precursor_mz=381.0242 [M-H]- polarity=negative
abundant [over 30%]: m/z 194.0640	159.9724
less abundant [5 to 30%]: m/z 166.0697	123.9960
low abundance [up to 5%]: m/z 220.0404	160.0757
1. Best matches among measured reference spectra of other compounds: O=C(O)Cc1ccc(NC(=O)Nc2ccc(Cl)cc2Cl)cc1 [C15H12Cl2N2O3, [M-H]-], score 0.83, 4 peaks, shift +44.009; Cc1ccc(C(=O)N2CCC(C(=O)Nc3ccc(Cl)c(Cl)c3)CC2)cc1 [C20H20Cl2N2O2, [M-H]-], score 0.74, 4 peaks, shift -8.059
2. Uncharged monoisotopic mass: 382.0310
3. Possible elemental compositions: C17H16Cl2N2O2S (+1.4 ppm), C10H19ClO11S (-5.7 ppm), C10H10ClF3N8OS (-6.3 ppm), C12H18ClF3O4S2 (+7.2 ppm); 209 CHNOPSFCl formulas within 10 ppm
4. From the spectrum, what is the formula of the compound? C17H16Cl2N2O2S
5. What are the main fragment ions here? 194.0640 C10H12NOS-, 166.0697 C9H12NS-, 159.9724 C6H4Cl2N-, 123.9960 C6H3ClN-
6. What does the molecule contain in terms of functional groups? amide; benzene ring; piperidine; thiophene; aryl chloride
7. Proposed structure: c1(Cl)cc(Cl)ccc1NC(=O)C1CCCCN1C(=O)c1ccsc1
8. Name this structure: N-(2,4-dichlorophenyl)-1-(thiophene-3-carbonyl)piperidine-2-carboxamide
9. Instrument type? Bruker timsTOF Pro 2
10. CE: 40 eV
11. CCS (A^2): 197.1
